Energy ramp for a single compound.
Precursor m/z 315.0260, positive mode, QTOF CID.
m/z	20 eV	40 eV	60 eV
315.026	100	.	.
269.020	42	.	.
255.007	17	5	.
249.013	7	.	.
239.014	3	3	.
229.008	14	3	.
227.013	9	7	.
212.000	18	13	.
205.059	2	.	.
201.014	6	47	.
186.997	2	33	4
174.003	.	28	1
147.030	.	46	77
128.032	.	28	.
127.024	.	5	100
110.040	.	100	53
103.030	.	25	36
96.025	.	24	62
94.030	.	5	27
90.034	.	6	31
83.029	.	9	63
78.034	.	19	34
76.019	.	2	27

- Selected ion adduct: [M+H]+
- What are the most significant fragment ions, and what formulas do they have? 269.020 C8H8F3N2O3S+; 255.007 C9H7N2O5S+; 186.997 C6H4FN2O2S+; 110.040 C6H5FN+; 78.034 C5H4N+; 76.019 C5H2N+
- Elemental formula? C9H9F3N2O5S
- Top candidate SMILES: O=S(=O)(NCC(O)C(=O)O)c1cccnc1C(F)(F)F
